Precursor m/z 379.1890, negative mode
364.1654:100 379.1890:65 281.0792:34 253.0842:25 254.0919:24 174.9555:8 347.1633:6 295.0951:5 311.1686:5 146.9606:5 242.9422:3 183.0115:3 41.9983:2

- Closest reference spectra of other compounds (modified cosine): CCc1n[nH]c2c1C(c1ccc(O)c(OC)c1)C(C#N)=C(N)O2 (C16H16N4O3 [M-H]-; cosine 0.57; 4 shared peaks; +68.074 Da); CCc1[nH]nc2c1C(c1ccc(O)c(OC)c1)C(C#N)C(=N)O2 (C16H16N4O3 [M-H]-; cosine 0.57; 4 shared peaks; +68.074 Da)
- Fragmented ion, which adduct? [M-H]-
- Anyone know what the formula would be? C20H24N6O2
- Note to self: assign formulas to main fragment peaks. 364.1654 C19H20N6O2-, 347.1633 C19H19N6O-, 295.0951 C14H11N6O2-, 281.0792 C13H9N6O2-, 253.0842 C12H9N6O-
- Diagnostic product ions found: 41.9983 = cyanate
- Structure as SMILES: COc1ccc(Nc2ncnc3c2cnn3C)cc1NC(=O)C1CCCCC1
- Which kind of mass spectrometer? Orbitrap ID-X
- Energy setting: stepped or merged NCE 20/30/60
